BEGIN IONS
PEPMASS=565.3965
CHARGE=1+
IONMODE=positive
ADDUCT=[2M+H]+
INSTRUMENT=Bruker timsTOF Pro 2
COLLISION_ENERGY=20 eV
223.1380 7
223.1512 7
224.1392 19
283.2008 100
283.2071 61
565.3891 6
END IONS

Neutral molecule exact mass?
282.1943
Top-ranked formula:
C15H26N2O3
Exercise: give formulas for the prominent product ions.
283.2008 C15H27N2O3+
